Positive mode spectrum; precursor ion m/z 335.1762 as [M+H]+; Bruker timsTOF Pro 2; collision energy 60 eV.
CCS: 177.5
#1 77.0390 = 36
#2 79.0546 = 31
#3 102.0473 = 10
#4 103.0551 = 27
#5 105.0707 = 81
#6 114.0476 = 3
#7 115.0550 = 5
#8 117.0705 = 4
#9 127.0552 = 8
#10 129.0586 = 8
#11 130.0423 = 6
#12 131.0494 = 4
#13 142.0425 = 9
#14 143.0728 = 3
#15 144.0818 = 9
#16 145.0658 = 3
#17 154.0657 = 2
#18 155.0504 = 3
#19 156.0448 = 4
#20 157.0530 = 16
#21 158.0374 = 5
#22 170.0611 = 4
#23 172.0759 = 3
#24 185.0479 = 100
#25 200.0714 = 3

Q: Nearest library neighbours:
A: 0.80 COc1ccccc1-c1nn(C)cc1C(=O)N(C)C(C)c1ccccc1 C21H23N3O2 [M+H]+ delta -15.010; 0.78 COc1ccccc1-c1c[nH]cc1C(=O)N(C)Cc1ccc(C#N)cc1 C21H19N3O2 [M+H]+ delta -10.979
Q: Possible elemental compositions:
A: C21H22N2O2 (+2.4 ppm), C19H27O3P (-2.6 ppm), C20H27ClO2 (-3.1 ppm), C13H26N4O4S (+4.3 ppm), C14H27N2O5P (+9.5 ppm); 40 CHNOPSFCl formulas within 10 ppm
Q: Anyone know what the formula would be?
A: C21H22N2O2
Q: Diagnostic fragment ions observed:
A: 77.0390 = phenyl
Q: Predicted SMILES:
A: COc1ccccc1-c1c[nH]cc1C(=O)N(C)CCc1ccccc1
Q: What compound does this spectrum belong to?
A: 4-(2-methoxyphenyl)-N-methyl-N-(2-phenylethyl)-1H-pyrrole-3-carboxamide
